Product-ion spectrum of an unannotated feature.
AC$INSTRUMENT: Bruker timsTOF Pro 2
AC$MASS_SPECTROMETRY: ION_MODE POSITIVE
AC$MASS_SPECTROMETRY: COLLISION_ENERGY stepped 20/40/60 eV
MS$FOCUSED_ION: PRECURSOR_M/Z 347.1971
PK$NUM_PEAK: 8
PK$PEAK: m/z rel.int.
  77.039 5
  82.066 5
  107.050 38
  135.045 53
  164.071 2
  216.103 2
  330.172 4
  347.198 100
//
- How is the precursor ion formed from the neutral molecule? [M+H]+
- Deduce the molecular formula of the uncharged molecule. C19H26N2O4
- Which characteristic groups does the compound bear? carboxylic acid, amide, tertiary amine, benzene ring, piperidine
- Structure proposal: NC(=O)C1CCOC1CC1CCN(Cc2ccc(C(=O)O)cc2)CC1
- Identity: 4-[(4-{[(2R,3R)-3-carbamoyloxolan-2-yl]methyl}piperidin-1-yl)methyl]benzoic acid
